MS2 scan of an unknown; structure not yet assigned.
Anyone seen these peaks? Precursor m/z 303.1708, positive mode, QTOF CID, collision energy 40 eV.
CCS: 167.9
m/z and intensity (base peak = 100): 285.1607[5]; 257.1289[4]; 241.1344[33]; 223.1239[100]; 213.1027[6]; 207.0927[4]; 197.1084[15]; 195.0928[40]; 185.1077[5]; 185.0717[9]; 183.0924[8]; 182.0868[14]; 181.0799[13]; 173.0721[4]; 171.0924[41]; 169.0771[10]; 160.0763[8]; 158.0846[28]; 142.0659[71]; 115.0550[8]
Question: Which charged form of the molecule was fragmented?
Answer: [M+H]+
Question: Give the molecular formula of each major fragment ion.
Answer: 241.1344 C15H17N2O+; 223.1239 C15H15N2+; 195.0928 C13H11N2+; 171.0924 C11H11N2+; 142.0659 C10H8N+
Question: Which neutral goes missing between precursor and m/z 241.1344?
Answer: C2H6O2
Question: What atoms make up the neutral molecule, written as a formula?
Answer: C17H22N2O3
Question: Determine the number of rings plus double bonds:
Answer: 8
Question: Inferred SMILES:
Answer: OCCOC1CCCN(c2nc3ccccc3cc2CO)C1
